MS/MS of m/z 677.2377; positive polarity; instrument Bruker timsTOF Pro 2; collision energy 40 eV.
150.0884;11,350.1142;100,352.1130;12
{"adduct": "[2M+Na]+", "formula": "C16H22ClNO4", "rdbe": "6", "smiles": "Cc1c(Cl)cccc1OCC(=O)N(CCC(=O)O)CC(C)C", "name": "3-[2-(3-chloro-2-methylphenoxy)-N-(2-methylpropyl)acetamido]propanoic acid"}
